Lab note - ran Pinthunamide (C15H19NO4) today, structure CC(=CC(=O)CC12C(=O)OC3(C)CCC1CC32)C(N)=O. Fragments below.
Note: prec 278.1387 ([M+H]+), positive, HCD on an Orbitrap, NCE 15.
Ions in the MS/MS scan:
ABUNDANT, above 30% of base peak:
261.1122 [C15H17O4+]; 260.1283 [C15H18NO3+]; 243.1018 [C15H15O3+]; 215.1069 [C14H15O2+]; 232.1335 [C14H18NO2+]
LESS ABUNDANT, 5-30%:
278.1390 [C15H20NO4+]; 197.0962 [C14H13O+]; 233.1174 [C14H17O3+]; 225.0912 [C15H13O2+]; 112.0391 [C5H6NO2+]; 81.0696 [C6H9+]; 242.1178 [C15H16NO2+]; 105.0696 [C8H9+]; 199.1118 [C14H15O+]; 166.0499 [C8H8NO3+]; 181.0496
